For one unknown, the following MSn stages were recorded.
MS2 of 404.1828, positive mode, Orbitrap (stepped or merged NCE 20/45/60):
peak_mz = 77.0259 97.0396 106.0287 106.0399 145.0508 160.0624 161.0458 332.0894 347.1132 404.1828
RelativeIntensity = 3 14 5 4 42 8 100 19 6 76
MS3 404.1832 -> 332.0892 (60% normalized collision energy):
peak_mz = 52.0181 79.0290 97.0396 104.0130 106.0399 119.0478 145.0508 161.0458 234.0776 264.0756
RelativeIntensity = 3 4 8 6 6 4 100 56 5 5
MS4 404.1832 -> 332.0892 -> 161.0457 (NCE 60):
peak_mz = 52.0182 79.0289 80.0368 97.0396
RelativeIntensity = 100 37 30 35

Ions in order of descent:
C21H22N7O2+ -(C5H12)-> C16H10N7O2+
Which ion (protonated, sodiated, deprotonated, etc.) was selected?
[M+H]+
Suggest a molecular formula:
C21H21N7O2
Predicted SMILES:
CCc1cc(-c2nc(-c3cnc4cnccn34)no2)c2c(CC(C)(C)C)noc2n1
